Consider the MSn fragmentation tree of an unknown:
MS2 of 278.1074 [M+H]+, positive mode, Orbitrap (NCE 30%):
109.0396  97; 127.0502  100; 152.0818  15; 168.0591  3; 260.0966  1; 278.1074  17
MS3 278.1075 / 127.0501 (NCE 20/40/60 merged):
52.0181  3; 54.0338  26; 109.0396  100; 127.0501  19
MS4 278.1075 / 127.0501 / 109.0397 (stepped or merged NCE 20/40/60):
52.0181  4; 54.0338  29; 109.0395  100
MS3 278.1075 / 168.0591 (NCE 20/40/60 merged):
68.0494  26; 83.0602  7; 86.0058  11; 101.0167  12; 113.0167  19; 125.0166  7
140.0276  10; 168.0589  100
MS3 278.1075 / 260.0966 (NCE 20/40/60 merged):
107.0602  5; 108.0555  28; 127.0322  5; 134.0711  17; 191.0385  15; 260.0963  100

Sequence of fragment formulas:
C12H16N5OS+, minus C5H6N2O gives C7H10N3S+
C12H16N5OS+, minus H2O gives C12H14N5S+
{"formula": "C12H15N5OS", "smiles": "Cn1ccc(C(=O)N2CCN(c3nccs3)CC2)n1"}
